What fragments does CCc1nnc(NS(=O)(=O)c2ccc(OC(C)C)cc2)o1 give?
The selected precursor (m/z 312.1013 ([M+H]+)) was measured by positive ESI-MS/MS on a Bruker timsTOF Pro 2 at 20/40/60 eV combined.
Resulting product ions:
{"mz": 65.039, "int": 6} "C5H5+"; {"mz": 81.034, "int": 3}; {"mz": 93.034, "int": 58} "C6H5O+"; {"mz": 109.029, "int": 21}; {"mz": 121.040, "int": 8}; {"mz": 156.996, "int": 100} "C6H5O3S+"; {"mz": 199.043, "int": 66} "C9H11O3S+"; {"mz": 312.102, "int": 16} "C13H18N3O4S+"
Collision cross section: 175.9
